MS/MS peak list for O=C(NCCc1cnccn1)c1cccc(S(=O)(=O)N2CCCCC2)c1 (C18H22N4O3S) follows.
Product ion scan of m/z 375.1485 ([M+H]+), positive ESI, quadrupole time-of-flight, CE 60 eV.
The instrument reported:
{"mz": [188.108, 176.108, 168.996, 148.113, 122.991, 121.029, 120.021, 107.061, 106.053, 105.034, 104.026, 93.034, 92.026, 84.081, 80.050, 79.029, 77.039, 76.031, 65.039], "ab": [2, 12, 14, 9, 4, 30, 13, 68, 2, 100, 10, 14, 9, 18, 5, 6, 43, 3, 6], "annotation": ["", "", "C7H5O3S+", "", "C6H3OS+", "", "", "C6H7N2+", "C6H6N2+", "C7H5O+", "", "", "", "C5H10N+", "", "C4H3N2+", "C6H5+", "C6H4+", "C5H5+"]}
CCS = 199.2
